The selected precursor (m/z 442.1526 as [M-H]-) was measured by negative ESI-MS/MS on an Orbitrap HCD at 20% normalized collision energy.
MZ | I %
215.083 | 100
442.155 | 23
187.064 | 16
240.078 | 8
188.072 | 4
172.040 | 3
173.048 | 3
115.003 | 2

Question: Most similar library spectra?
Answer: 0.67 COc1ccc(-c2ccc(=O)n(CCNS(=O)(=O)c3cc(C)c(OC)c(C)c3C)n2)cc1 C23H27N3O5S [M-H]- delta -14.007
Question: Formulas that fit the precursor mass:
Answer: C24H21N5O4 (+1.2 ppm), C15H30ClN5O6S (-1.5 ppm), C12H29F3N5O5PS (+4.4 ppm); 99 CHNOPSFCl formulas within 5 ppm
Question: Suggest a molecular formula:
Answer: C24H21N5O4
Question: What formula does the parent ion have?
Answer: C24H20N5O4-
Question: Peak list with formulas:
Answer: 240.078 C13H10N3O2-, 215.083 C12H11N2O2-
Question: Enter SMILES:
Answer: COc1ccccc1-c1ccc(=O)n(CC(=O)Nc2ccccc2-c2ccc(=O)n(C)n2)n1
